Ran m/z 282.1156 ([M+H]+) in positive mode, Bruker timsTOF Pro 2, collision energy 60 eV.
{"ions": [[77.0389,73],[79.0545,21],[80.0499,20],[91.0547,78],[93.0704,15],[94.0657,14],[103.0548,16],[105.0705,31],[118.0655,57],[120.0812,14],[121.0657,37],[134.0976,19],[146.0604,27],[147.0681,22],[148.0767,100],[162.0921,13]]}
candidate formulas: C14H19NO3S (-0.9 ppm), C15H12FN5 (+2.3 ppm), C7H19N7OS2 (-3.3 ppm), C12H16FN5S (-9.7 ppm), C6H15F4N5O3 (-9.9 ppm); 22 CHNOPSFCl formulas within 10 ppm
formula: C14H19NO3S
diagnostic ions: 77.0389 = phenyl
smiles: Cc1cc(C)c2c(c1)N(S(=O)(=O)C1(C)CC1)CCO2
